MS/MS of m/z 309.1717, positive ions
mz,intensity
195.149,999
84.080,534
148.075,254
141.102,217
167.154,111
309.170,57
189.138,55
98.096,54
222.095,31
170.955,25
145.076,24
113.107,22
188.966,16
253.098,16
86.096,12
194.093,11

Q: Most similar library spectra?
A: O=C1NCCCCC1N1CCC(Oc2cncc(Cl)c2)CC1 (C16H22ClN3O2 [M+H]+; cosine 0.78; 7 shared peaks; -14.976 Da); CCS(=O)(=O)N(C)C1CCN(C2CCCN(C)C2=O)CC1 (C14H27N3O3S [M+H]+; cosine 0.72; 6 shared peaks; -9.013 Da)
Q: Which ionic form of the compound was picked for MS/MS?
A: [M+H]+
Q: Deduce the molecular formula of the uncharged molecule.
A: C15H21FN4O2
Q: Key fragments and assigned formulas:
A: 195.149 C11H19N2O+, 167.154 C10H19N2+, 148.075 C9H10NO+, 141.102 C7H13N2O+, 84.080 C5H10N+
Q: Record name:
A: 3-{4-[(5-fluoropyrimidin-2-yl)oxy]piperidin-1-yl}azepan-2-one
Q: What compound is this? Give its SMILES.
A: O=C1NCCCCC1N1CCC(Oc2ncc(F)cn2)CC1
Q: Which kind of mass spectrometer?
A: Orbitrap ID-X
Q: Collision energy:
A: NCE 30%
